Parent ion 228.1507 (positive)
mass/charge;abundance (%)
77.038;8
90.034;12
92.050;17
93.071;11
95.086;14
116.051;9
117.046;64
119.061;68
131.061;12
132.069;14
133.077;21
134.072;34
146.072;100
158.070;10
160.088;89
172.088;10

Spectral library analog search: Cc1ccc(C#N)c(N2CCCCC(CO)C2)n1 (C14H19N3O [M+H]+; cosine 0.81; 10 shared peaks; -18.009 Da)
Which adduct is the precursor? [M+H-H2O]+
Deduce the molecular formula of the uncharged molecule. C14H19N3O
Which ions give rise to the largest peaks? 160.088 C9H10N3+; 146.072 C8H8N3+; 119.061 C7H7N2+
Please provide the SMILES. Cc1ccnc(N2CCCC(C)(O)CC2)c1C#N
Instrument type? Bruker timsTOF Pro 2
Energy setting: 40 eV
Collision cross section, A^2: 155.7
